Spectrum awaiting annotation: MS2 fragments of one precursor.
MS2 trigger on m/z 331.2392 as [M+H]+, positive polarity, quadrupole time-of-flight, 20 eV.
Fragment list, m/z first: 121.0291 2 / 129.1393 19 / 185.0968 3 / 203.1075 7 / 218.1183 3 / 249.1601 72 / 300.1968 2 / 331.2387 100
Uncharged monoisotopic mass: 330.2307
What's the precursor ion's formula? C20H31N2O2+
Empirical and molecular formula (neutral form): C20H30N2O2
functional_groups: amide; secondary amine; benzene ring; piperidine
Enter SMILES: CNCC1CCCN(C(=O)c2ccccc2OC2CCCCC2)C1
